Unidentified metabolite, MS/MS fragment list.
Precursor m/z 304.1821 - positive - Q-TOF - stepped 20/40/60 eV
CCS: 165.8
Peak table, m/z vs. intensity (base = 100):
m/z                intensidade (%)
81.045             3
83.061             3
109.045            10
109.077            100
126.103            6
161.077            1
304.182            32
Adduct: [M+H]+
Neutral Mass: 303.1747
Precursor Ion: C17H23FN3O+
Fragments: 126.103 C6H12N3+; 109.077 C6H9N2+; 109.045 C7H6F+
Diagnostic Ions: 109.045 = fluorobenzyl
Formula: C17H22FN3O
Rdbe: 8
Groups: amide, benzene ring, imidazole, aryl fluoride
Smiles: C(C(=O)NC(C)c1nccn1C)C(C)Cc1cccc(F)c1
